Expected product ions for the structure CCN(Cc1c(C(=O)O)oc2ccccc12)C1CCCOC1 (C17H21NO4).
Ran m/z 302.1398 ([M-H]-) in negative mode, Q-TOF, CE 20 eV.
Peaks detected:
Large (>30%): [258.1500, 228.1395]
Medium (5-30%): [183.0786, 117.0346, 171.0807]
Small (<5%): [145.0665, 230.1219, 302.1436]
CCS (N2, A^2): 187.2
